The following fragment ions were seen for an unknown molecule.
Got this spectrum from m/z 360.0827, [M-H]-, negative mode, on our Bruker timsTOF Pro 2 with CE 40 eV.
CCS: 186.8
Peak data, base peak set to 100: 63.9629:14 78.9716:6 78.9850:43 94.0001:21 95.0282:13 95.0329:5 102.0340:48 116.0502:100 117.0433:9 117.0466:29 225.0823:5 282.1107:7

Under [M-H]-, neutral M equals 360.0827 + 1.0073 = 361.0900 Da.
formula_candidates=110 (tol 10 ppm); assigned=C17H16FN3O3S; error=+0.9 ppm; rdbe=11
Candidate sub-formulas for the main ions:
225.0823 C14H10FN2-, loss of C3H5NO3S
116.0502 C8H6N-, loss of C9H9FN2O3S
102.0340 C7H4N-, loss of C10H11FN2O3S
78.9850 CH3O2S-, loss of C16H12FN3O
63.9629 O2S-, loss of C17H15FN3O
Substructures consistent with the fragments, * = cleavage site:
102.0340 *c1ccc(C#N)cc1
78.9850 *S(C)(=O)=O
Record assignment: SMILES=CS(=O)(=O)N(CC(=O)NCc1ccc(F)cc1)c1ccc(C#N)cc1; formula=C17H16FN3O3S
